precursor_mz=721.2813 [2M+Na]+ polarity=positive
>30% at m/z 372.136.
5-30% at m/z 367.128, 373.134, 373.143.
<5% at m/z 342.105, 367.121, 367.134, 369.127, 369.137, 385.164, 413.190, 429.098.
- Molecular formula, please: C17H23N3O3S
- MS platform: Bruker timsTOF Pro 2
- Collision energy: 20/40/60 eV combined
- Collision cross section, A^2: 273.5
